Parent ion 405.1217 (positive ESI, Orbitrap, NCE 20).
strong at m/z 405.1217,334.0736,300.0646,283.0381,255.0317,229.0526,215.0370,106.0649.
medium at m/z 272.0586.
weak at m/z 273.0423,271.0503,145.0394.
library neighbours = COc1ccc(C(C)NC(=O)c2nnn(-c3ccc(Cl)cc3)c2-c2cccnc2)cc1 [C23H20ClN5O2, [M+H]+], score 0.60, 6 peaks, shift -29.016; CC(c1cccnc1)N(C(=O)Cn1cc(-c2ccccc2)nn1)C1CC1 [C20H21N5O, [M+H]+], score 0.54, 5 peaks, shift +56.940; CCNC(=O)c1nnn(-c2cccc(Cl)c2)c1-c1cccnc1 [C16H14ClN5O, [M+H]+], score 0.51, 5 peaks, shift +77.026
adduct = [M+H]+
neutral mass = 404.1152
candidate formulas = C16H22FN2O7P (-1.1 ppm), C21H17ClN6O (-2.0 ppm), C14H25FO10S (-2.0 ppm), C14H22ClN6O4P (+3.9 ppm); 94 CHNOPSFCl formulas within 5 ppm
formula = C21H17ClN6O
fragments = 300.0646 C14H11ClN5O+; 283.0381 C14H8ClN4O+; 106.0649 C7H8N+
rdbe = 16
smiles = CC(NC(=O)c1nnn(-c2ccccc2Cl)c1-c1ccccn1)c1cccnc1
